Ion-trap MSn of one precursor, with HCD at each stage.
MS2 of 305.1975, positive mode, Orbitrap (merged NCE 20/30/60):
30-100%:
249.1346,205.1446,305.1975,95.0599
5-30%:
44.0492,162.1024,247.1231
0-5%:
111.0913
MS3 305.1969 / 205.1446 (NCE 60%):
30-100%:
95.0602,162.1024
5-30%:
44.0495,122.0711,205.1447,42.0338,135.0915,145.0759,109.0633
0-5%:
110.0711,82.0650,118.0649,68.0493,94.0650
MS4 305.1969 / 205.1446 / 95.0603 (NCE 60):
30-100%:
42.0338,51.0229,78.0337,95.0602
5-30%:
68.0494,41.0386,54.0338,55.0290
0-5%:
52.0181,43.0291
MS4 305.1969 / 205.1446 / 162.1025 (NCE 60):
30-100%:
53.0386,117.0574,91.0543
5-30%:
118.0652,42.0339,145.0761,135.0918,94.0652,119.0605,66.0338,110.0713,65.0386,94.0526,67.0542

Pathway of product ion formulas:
C16H25N4O2+, minus C5H8O2 gives C11H17N4+, minus C6H10N2 gives C5H7N2+
C16H25N4O2+, minus C5H8O2 gives C11H17N4+, minus C2H5N gives C9H12N3+
1. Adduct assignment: [M+H]+
2. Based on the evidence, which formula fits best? C16H24N4O2
3. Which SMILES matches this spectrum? Cc1cc(N2CC3CN(C(=O)OC(C)(C)C)CC3C2)ncn1
